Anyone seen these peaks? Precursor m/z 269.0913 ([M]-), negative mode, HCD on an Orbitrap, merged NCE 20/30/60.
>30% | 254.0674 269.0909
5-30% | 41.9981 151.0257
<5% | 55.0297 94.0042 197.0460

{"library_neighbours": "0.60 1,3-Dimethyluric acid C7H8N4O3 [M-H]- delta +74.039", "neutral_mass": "269.0913", "formula": "C13H11N5O2", "fragments": "254.0674 C12H8N5O2-, 41.9981 CNO-", "smiles": "Cn1nc(-c2ccccc2)nc2c(=O)n(C)c(=O)nc1-2"}
